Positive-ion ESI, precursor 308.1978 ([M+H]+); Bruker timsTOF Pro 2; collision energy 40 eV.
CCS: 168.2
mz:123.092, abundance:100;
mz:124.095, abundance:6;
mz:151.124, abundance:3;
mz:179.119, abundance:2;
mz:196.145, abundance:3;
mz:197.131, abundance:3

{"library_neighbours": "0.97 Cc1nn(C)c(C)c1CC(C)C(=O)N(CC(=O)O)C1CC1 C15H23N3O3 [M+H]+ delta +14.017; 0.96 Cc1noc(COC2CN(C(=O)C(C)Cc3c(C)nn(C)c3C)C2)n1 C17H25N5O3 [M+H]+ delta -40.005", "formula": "C16H25N3O3", "smiles": "Cc1nn(C)c(C)c1CC(C)C(=O)NC(C)(C(=O)O)C1CC1"}
